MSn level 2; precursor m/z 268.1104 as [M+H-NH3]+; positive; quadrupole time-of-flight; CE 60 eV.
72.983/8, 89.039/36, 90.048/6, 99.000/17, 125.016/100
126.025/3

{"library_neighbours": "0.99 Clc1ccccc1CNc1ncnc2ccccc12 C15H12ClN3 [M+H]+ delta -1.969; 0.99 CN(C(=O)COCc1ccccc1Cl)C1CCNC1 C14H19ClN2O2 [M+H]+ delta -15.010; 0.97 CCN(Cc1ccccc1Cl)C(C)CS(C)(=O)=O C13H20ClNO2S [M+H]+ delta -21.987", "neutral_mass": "284.1292", "candidate_formulas": "C9H18F2N4O4 (+0.2 ppm), C14H21ClN2O2 (+1.8 ppm), C12H17FN4O3 (+4.2 ppm), C12H17F5N2 (-5.3 ppm); 26 CHNOPSFCl formulas within 10 ppm", "formula": "C14H21ClN2O2", "fragments": "126.025 C7H7Cl+, 125.016 C7H6Cl+, 90.048 C7H6+, 89.039 C7H5+", "diagnostic_ions": "125.016 = chlorobenzyl", "rdbe": "5", "smiles": "OCC(CN)CC(=O)N(CC)Cc1ccccc1Cl"}
